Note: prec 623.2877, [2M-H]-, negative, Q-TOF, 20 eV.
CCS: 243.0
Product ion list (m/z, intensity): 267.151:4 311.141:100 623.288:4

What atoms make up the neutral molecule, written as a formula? C18H20N2O3. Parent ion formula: C36H39N4O6-. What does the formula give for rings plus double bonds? 10. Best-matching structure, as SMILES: O=C(O)C1(C(=O)N2CCC(c3c[nH]c4ccccc34)CC2)CC1.
